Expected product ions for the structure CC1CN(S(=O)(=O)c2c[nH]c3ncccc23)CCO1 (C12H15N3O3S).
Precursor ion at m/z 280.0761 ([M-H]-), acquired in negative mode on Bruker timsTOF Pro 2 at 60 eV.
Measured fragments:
strong (>30%): 115.031 [C7H3N2-] 116.038 [C7H4N2-]
medium (5-30%): 132.033
Ion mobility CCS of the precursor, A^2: 159.6
